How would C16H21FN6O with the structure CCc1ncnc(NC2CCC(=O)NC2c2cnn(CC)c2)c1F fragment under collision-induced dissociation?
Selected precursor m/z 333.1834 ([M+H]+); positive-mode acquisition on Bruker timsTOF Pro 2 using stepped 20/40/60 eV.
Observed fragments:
109.076|0.06 / 127.055|0.16 / 133.076|0.04 / 138.103|0.04 / 142.078|0.50 / 147.093|0.04 / 175.088|0.05 / 192.114|0.21 / 235.136|0.14 / 268.157|0.05 / 274.147|0.10 / 288.163|0.20 / 289.157|0.05 / 296.152|0.05 / 316.158|0.32 / 333.185|1.00
CCS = 182.5
